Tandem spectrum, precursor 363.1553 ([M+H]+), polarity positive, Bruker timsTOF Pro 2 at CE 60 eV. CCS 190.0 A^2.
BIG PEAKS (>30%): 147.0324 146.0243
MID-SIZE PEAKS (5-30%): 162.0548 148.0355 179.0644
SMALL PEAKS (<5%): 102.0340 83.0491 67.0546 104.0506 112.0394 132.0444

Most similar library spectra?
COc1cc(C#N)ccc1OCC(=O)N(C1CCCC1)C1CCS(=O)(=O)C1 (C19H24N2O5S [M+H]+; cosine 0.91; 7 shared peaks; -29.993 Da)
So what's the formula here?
C18H22N2O6
What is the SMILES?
O=C(O)CCN(C(=O)COc1ccc(C#N)cc1OC)C1CCOCC1
